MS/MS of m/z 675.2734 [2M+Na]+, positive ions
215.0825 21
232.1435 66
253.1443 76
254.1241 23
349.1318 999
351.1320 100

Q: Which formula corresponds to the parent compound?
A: C14H22N4O3S
Q: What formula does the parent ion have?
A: C28H44N8NaO6S2+
Q: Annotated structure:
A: CS(=O)(=O)NCC1CCCCN1C(=O)c1n[nH]c2c1CCC2
Q: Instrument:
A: Bruker timsTOF Pro 2
Q: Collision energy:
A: 60 eV
Q: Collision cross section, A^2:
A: 248.5
